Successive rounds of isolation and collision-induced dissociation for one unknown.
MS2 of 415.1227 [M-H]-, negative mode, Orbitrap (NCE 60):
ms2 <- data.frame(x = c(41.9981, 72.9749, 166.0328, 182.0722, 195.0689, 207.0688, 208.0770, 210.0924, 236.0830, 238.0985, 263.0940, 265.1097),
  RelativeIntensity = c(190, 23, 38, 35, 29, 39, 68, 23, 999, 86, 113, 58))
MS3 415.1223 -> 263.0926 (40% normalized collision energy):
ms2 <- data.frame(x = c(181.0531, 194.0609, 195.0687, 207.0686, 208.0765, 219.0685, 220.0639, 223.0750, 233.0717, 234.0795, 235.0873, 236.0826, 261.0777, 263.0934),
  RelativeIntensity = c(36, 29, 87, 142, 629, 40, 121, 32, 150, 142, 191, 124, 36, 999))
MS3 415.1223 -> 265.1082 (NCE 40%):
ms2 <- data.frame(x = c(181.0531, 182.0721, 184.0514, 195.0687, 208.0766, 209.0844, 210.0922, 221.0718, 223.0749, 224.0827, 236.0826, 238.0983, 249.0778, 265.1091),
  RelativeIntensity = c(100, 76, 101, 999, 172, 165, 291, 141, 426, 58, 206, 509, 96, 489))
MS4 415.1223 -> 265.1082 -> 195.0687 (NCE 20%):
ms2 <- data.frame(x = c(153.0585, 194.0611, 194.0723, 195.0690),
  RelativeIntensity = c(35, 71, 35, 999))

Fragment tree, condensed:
C23H19N4O2S- -(C8H8OS)-> C15H11N4O-
C23H19N4O2S- -(C8H6OS)-> C15H13N4O- -(C4H6O)-> C11H7N4-
Formula: C23H20N4O2S
Smiles: O=C(CSc1ccccc1)N1CCc2nc3cc(-c4ccccc4)[nH]n3c(=O)c2C1
